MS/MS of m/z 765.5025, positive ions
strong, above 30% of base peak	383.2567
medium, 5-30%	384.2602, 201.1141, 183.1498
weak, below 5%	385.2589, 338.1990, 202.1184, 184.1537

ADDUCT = [2M+H]+
FORMULA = C21H30N6O
SMILES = CN(C)CC1(CNC(=O)N2CCn3c(nnc3-c3ccccc3)C2)CCCC1
INSTRUMENT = Bruker timsTOF Pro 2
COLLISION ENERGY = stepped 20/40/60 eV
CCS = 275.2
